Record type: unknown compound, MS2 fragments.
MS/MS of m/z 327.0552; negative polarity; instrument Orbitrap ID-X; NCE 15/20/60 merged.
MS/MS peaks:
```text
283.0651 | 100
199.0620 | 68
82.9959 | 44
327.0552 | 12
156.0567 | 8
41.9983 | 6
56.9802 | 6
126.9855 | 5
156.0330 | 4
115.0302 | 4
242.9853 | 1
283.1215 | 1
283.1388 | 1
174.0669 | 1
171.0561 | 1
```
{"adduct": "[M-H]-", "formula": "C15H12N4O3S", "groups": "carboxylic acid; amide; benzene ring; thiophene", "smiles": "Cc1nc(-c2cccc(NC(=O)c3ccc(C(=O)O)s3)c2)n[nH]1"}
